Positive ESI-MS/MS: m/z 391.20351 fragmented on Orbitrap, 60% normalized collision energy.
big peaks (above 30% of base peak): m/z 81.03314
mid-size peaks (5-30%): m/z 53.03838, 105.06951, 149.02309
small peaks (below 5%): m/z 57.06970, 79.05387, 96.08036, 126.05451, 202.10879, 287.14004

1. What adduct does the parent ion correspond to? [M+H]+
2. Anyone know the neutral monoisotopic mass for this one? 390.1977
3. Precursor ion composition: C21H31N2O3S+
4. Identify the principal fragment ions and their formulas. 96.08036 C6H10N+, 81.03314 C5H5O+, 53.03838 C4H5+
5. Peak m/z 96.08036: C6H10N+
6. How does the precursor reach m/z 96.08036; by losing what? C15H21NO3S
7. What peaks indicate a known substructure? 57.06970 = butyl cation
8. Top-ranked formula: C21H30N2O3S
9. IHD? 8
10. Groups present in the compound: tertiary amine, sulfonamide, benzene ring, piperidine, furan
11. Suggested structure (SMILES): Cc1cc(C)c(C)c(S(=O)(=O)NCC2CCN(Cc3ccco3)CC2)c1C
